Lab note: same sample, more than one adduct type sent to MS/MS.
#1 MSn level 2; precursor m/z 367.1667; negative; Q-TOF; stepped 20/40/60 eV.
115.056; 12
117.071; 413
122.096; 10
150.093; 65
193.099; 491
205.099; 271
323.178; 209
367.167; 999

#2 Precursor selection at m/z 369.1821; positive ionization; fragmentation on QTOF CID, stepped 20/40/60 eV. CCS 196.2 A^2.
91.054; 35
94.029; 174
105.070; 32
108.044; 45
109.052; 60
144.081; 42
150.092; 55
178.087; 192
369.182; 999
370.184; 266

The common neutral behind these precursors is 368.1740 from 367.1667 as [M-H]-, 368.1748 from 369.1821 as [M+H]+.
- What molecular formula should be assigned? C21H24N2O4
- Note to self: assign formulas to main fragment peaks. from the [M+H]+ precursor, 178.087 C10H12NO2+; 150.092 C9H12NO+; 109.052 C6H7NO+; 108.044 C6H6NO+; 94.029 C5H4NO+
- What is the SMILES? CC(C)Cc1cc(C(=O)N2CC(C(=O)O)C(c3ccccc3)C2)cc(O)n1
